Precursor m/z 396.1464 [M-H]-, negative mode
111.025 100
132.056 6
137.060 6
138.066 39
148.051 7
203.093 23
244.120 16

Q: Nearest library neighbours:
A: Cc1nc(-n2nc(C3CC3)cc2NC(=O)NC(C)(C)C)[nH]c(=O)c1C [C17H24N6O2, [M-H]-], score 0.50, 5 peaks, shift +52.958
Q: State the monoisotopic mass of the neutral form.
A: 397.1550
Q: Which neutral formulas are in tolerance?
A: C15H29ClFN5S2 (0.0 ppm), C12H24FN7O5S (-1.7 ppm), C12H27ClF3N5O2S (+2.7 ppm), C20H20FN5O3 (-3.4 ppm), C10H23F4N7O3S (+4.4 ppm); 52 CHNOPSFCl formulas within 5 ppm
Q: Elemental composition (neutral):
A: C20H20FN5O3
Q: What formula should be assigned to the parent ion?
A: C20H19FN5O3-
Q: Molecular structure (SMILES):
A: Cc1[nH]c(-n2nc(C3CC3)cc2NC(=O)COc2ccccc2F)nc(=O)c1C
Q: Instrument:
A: Orbitrap ID-X
Q: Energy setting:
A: NCE 60%
